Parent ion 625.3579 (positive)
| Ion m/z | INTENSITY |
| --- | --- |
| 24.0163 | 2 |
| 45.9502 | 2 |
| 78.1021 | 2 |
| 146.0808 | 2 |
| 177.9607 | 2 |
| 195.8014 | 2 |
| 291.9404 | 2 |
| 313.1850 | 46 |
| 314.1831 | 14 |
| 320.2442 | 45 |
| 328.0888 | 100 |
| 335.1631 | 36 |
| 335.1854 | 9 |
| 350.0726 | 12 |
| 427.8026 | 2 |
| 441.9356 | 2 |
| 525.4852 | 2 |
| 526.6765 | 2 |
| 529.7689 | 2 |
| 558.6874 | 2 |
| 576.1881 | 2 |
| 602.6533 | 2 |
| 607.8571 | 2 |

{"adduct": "[2M+H]+", "formula": "C15H22F2N4O", "instrument": "Bruker timsTOF Pro 2", "collision_energy": "20 eV", "ccs": "247.9"}
